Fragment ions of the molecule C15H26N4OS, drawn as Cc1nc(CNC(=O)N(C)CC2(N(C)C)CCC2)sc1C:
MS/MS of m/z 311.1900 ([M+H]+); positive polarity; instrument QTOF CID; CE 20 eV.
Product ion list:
mz[112.113]=43 C7H14N+
mz[126.038]=5 C6H8NS+
mz[143.155]=100 C8H19N2+
mz[169.044]=17 C7H9N2OS+
mz[169.134]=6 C9H17N2O+
mz[266.133]=11 C13H20N3OS+
mz[311.191]=29 C15H27N4OS+
Collision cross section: 178.9
